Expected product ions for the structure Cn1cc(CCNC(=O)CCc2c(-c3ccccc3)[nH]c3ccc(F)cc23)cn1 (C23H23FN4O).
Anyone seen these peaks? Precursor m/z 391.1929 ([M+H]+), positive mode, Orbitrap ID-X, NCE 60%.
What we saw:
High: [224.0870 [C15H11FN+], 109.0758 [C6H9N2+], 197.0759]
Mid: [204.0807 [C15H10N+], 196.0681, 223.0792 [C15H10FN+], 126.1024 [C6H12N3+], 177.0698 [C14H9+]]
Low: [84.0806 [C5H10N+], 222.0715 [C15H9FN+]]
